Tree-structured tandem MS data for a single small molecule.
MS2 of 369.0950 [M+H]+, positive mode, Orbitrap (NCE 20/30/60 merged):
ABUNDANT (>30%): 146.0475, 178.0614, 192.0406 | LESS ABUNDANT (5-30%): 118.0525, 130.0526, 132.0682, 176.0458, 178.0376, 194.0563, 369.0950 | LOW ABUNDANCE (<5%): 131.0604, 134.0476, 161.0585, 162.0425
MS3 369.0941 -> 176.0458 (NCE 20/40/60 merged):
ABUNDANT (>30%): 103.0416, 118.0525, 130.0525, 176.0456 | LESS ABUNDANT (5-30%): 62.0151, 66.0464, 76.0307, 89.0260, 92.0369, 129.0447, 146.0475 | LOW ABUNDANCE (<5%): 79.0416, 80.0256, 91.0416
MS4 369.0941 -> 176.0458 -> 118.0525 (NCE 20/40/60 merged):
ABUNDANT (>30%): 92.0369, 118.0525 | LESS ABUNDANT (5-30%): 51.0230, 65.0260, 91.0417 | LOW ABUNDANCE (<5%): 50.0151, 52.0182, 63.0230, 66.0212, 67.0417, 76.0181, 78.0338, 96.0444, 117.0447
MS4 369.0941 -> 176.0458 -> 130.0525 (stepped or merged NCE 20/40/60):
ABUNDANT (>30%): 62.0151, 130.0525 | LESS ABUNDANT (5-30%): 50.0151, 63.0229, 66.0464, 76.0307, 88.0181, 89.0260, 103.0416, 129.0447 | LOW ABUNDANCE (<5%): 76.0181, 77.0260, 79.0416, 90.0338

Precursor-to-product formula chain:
C16H13N6O5+ -(C8H7N3O3)-> C8H6N3O2+ -(CNO2)-> C7H6N2+
C16H13N6O5+ -(C8H7N3O3)-> C8H6N3O2+ -(NO2)-> C8H6N2+
Formula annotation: C16H12N6O5
Class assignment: Organoheterocyclic compounds > Benzimidazoles
Structure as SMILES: O=[N+]([O-])c1ccc2nc(COCc3nc4ccc([N+](=O)[O-])cc4[nH]3)[nH]c2c1
